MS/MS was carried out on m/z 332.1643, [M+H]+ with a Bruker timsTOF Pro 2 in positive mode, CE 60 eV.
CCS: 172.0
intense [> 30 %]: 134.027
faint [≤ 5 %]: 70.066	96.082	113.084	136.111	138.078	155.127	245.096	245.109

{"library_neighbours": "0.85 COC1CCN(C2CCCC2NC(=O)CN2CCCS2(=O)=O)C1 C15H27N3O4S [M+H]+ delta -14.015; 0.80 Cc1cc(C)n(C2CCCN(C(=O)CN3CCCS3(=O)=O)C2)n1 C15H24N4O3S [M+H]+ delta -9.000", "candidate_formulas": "C14H25N3O4S (+1.3 ppm), C16H26ClNO4 (+6.0 ppm), C13H28Cl2FN3O (-7.0 ppm), C14H26ClN5S (-8.2 ppm); 43 CHNOPSFCl formulas within 10 ppm", "formula": "C14H25N3O4S", "name": "2-(1,1-dioxo-1lambda6,2-thiazolidin-2-yl)-N-[(1R,2S)-2-(3-hydroxypyrrolidin-1-yl)cyclopentyl]acetamide", "smiles": "O=C(CN1CCCS1(=O)=O)NC1CCCC1N1CCC(O)C1"}
